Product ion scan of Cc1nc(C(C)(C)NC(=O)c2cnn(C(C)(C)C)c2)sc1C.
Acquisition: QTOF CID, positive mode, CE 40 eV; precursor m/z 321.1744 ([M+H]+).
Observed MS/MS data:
87.0266 ... 5
95.0243 ... 6
114.0381 ... 2
154.0690 ... 100
